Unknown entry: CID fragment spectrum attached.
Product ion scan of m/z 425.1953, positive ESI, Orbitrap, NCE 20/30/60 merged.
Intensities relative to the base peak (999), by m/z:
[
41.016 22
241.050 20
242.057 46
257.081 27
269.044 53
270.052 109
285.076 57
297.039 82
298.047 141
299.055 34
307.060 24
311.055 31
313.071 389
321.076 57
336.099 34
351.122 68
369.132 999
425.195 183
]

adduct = [M+H]+
formula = C25H28O6
class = Organoheterocyclic compounds > Benzopyrans
smiles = c1(O)c(CC=C(C)C)c(O)cc2oc3cc(OC)c(OC)c(CC=C(C)C)c3c(=O)c12
name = Cowaxanthone B
main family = Clusiaceae
